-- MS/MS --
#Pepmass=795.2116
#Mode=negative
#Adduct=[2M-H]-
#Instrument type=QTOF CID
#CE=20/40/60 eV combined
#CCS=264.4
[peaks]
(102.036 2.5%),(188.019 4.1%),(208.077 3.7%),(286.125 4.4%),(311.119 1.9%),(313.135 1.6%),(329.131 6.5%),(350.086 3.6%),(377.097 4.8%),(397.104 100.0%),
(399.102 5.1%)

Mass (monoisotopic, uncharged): 398.1100. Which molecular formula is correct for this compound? C21H19FN2O3S. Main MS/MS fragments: 208.077 C14H10NO-. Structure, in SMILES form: CNS(=O)(=O)c1cc(C(=O)NC(c2ccccc2)c2ccccc2)ccc1F. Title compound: N-(diphenylmethyl)-4-fluoro-3-(methylsulfamoyl)benzamide.
